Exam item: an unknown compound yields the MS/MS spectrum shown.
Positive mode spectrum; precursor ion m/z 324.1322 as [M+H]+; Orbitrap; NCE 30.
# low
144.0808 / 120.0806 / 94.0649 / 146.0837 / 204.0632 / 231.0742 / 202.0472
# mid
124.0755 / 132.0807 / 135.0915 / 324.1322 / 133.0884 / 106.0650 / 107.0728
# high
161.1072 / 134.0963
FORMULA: C16H16F3N3O
SMILES: Cc1cccc(CN2CC(Oc3ccnc(C(F)(F)F)c3)C2)n1
